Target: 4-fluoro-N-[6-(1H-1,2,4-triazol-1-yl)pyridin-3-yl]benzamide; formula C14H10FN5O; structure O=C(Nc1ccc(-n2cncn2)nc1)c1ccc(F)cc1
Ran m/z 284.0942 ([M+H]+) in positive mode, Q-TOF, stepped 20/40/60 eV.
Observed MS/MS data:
75.0230	3
94.0291	8
95.0294	26
109.0448	4
122.0403	11
123.0243	35
133.0453	18
136.0511	9
140.0499	5
160.0561	17
161.0509	6
187.0670	7
215.0621	35
257.0839	73
284.0948	100
